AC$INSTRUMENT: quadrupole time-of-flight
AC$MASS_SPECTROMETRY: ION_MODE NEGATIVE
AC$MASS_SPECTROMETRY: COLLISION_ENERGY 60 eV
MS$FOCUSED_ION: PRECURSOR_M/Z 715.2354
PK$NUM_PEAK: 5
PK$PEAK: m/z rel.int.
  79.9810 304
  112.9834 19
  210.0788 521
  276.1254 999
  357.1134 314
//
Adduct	[2M-H]-
Neutral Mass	358.1212
Formula	C16H18N6O2S
Groups	sulfonamide; benzene ring; piperidine; pyrimidine
Smiles	NS(=O)(=O)C1CCN(c2cc(-c3ccccc3)nc3ncnn23)CC1
